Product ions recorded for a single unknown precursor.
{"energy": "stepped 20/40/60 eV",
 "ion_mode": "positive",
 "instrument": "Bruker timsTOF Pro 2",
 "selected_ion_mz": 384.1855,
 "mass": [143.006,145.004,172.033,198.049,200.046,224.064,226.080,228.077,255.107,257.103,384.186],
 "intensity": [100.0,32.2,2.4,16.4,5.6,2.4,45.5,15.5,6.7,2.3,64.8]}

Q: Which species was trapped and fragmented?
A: [M+H]+
Q: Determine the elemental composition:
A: C19H27ClFN3O2
Q: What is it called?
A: 4-[({1-[(2-chloro-6-fluorophenyl)methyl]piperidin-4-yl}amino)methyl]oxane-4-carboxamide
Q: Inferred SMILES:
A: NC(=O)C1(CNC2CCN(Cc3c(F)cccc3Cl)CC2)CCOCC1
